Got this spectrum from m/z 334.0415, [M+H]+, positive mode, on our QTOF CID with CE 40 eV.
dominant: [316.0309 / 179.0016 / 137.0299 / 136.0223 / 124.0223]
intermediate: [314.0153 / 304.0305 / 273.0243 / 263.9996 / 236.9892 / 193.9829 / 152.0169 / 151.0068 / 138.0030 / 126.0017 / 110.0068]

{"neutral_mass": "333.0339", "precursor_ion": "C15H13ClN3O2S+", "fragments": "179.0016 C8H4ClN2O+, 137.0299 C7H7NS+, 136.0223 C7H6NS+", "formula": "C15H12ClN3O2S", "rdbe": "11", "groups": "benzene ring; thiazole; aryl chloride", "smiles": "Clc1ccccc1-c1noc(-c2cnc(C3CCCO3)s2)n1"}
